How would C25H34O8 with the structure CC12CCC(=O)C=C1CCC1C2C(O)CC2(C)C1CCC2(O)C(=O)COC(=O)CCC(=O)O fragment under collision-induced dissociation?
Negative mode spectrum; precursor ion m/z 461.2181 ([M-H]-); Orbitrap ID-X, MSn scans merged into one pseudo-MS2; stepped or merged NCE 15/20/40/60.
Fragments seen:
m/z,intensité
57.034,30
97.066,32
107.050,34
123.081,29
125.061,193
189.092,59
282.125,350
297.148,219
315.159,76
329.174,211
331.190,1000
361.200,87
461.216,26
